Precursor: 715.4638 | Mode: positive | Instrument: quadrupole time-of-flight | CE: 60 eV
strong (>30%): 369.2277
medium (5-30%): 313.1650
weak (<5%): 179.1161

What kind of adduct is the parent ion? [2M+Na]+. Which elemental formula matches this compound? C19H30N4O2. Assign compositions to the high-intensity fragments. 313.1650 C17H21N4O2+. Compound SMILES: CNC(=O)C1CCC(NC(=O)c2cc(C3CC3)n(C(C)(C)C)n2)CC1.
